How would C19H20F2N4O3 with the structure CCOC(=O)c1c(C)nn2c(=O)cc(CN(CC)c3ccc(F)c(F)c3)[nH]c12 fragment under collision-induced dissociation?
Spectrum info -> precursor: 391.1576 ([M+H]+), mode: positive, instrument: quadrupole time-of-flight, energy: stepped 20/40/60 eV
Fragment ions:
ion 133.0641: 5
ion 134.0714: 6 [C7H8N3+]
ion 142.0470: 33 [C7H6F2N+]
ion 162.0667: 12 [C8H8N3O+]
ion 170.0782: 47 [C9H10F2N+]
ion 176.0462: 6
ion 189.0539: 8
ion 190.0617: 39
ion 317.0882: 25
ion 345.1178: 100 [C17H15F2N4O2+]
ion 363.1275: 9 [C17H17F2N4O3+]
ion 391.1586: 24 [C19H21F2N4O3+]
